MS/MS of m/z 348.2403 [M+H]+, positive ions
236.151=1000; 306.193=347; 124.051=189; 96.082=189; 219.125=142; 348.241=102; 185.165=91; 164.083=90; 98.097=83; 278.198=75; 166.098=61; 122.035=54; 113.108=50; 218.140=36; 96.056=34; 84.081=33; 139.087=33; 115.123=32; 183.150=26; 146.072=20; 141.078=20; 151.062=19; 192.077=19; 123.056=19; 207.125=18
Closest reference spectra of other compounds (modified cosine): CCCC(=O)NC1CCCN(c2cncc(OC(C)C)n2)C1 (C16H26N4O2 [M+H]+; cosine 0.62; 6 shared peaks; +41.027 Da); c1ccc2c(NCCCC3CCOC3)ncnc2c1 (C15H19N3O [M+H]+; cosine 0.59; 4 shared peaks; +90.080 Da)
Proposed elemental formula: C18H29N5O2
Which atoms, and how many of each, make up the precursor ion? C18H30N5O2+
Which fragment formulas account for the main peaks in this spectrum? 306.193 C15H24N5O2+; 236.151 C11H18N5O+; 219.125 C11H15N4O+; 185.165 C10H21N2O+; 164.083 C8H10N3O+; 124.051 C5H6N3O+; 98.097 C6H12N+; 96.082 C6H10N+
Candidate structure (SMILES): C(C)(C)Nc1nnccc1C(=O)N1CCCC(CNC(=O)C(C)C)C1
What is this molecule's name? 2-methyl-N-[(1-{3-[(propan-2-yl)amino]pyridazine-4-carbonyl}piperidin-3-yl)methyl]propanamide
MS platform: Bruker timsTOF Pro 2
Collision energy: 40 eV
Collision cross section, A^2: 180.4
